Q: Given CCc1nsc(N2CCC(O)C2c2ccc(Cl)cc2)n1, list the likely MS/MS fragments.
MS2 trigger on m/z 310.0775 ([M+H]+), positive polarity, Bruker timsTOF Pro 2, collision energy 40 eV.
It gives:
strong [over 30%]: [88.022, 125.016 [C5H5N2S+], 130.044 [C4H8N3S+], 142.044]
medium [5 to 30%]: [75.002, 87.001 [C2H3N2S+], 127.055 [C10H7+], 128.063 [C10H8+], 138.996 [C5H3N2OS+], 143.074 [C10H9N+], 163.032 [C8H7N2S+], 178.043 [C8H8N3S+], 204.046]
weak [up to 5%]: [111.001 [C4H3N2S+], 151.032 [C7H7N2S+], 198.071]
